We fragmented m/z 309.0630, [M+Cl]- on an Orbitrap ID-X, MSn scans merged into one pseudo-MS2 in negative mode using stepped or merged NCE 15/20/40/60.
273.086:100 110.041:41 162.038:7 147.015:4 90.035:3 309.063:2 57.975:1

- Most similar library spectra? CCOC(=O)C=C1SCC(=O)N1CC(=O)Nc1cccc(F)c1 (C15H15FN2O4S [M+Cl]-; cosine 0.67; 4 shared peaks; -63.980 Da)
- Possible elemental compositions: C15H15FN2S (-1.5 ppm), C8H19ClN2O6 (+1.6 ppm), C12H13F3N2O2 (+2.5 ppm), C17H16ClF (+4.2 ppm), C11H18ClF3O2 (-4.2 ppm); 14 CHNOPSFCl formulas within 5 ppm
- Formula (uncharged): C15H15FN2S
- Determine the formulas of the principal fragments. 273.086 C15H14FN2S-, 162.038 C9H8NS-, 110.041 C6H5FN-
- Mass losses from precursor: ClH (hydrogen chloride) to 273.086
- Which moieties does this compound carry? aniline nitrogen; benzene ring; aryl fluoride
- Deduced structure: c1cc(NC(=S)NC(C)c2ccccc2)ccc1F
- Which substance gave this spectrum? N-(4-fluorophenyl)-N'-(1-phenylethyl)thiourea
